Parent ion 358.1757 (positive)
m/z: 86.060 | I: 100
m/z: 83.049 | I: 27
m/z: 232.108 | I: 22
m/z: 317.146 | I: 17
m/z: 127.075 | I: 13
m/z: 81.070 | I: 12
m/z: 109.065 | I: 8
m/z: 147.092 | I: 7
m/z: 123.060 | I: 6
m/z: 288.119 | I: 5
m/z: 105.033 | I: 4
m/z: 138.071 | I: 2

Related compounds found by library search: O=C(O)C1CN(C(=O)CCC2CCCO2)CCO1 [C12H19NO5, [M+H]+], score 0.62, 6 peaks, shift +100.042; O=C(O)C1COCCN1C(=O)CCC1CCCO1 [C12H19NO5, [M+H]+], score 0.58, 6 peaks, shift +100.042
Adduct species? [M+H]+
neutral_monoisotopic_mass: 357.1689
Q: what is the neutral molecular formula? C19H23N3O4
Write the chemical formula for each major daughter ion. 232.108 C12H14N3O2+, 127.075 C7H11O2+, 86.060 C4H8NO+, 83.049 C5H7O+, 81.070 C6H9+
Contained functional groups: amide, benzene ring, morpholine
In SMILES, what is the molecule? O=C(CCC1CCOC1)N1CCOCC1c1noc(-c2ccccc2)n1
Instrument: Orbitrap ID-X
CE: NCE 30
